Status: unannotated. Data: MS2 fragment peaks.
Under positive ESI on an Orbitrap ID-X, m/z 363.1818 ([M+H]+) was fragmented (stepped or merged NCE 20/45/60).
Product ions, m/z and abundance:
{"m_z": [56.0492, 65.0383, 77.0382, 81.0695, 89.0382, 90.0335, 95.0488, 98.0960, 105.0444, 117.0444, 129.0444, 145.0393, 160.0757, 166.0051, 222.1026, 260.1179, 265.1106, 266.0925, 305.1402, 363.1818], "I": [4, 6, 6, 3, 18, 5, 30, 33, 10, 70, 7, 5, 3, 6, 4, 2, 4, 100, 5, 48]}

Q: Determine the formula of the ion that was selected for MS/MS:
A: C21H23N4O2+
Q: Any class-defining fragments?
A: 77.0382 = phenyl
Q: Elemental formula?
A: C21H22N4O2
Q: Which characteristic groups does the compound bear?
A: amide, benzene ring, morpholine
Q: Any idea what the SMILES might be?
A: CC1CN(C(=O)c2nc(-c3ccccc3)n(-c3ccccc3)n2)CC(C)O1
